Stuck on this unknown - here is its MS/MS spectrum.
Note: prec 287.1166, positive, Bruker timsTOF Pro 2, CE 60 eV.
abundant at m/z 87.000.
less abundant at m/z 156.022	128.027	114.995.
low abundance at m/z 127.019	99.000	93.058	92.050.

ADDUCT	[M+H]+
NEUTRAL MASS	286.1084
FORMULA	C13H19ClN2O3
GROUPS	alcohol, methoxy, tertiary amine, pyridine, piperidine, aryl chloride
NAME	1-[(5-chloro-6-methoxypyridin-3-yl)methyl]-3-(hydroxymethyl)piperidin-4-ol
SMILES	COc1ncc(CN2CCC(O)C(CO)C2)cc1Cl
